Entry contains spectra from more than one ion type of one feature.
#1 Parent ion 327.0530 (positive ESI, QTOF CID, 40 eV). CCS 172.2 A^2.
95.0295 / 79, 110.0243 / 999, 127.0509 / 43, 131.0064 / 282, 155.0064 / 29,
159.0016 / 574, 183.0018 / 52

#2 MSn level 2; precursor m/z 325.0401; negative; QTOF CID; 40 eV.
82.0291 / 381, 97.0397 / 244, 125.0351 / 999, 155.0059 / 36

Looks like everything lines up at 326.0457 from 327.0530 as [M+H]+; 326.0474 from 325.0401 as [M-H]- neutral.
Formula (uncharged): C14H12ClFN2O4. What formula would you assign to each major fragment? from the [M+H]+ precursor, 183.0018 C9H5ClFO+, 131.0064 C6H5ClF+, 95.0295 C6H4F+. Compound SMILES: c1(Cl)ccc(C(CC(=O)O)NC(=O)c2ncoc2C)cc1F.
